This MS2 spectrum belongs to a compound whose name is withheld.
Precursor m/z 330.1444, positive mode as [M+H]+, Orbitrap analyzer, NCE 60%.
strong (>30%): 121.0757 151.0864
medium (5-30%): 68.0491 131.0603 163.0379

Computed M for [M+H]+: 330.1444 - 1.0073 = 329.1371
Filtering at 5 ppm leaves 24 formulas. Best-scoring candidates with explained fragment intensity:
C12H20ClN7O2 +1.3 ppm, 100%
C17H19N3O4 -1.3 ppm, 100%
C11H20N7O3P +1.8 ppm, 100%
C10H16FN9O3 +3.4 ppm, 100%
C10H19N9O2S -3.4 ppm, 100%
Rather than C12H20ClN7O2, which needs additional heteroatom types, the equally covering C17H19N3O4 is selected (-1.3 ppm, RDBE 10).
Annotated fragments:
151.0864 C8H11N2O+, loss of C9H9NO3
131.0603 C8H7N2+, loss of C9H13NO4
121.0757 C7H9N2+, loss of C10H11NO4
Fragment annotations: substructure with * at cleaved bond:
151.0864 *Cc1nn(C)c2c1COCC2
The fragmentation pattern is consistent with COC(=O)c1ccc(C(=O)NCc2nn(C)c3c2COCC3)cc1, formula C17H19N3O4.
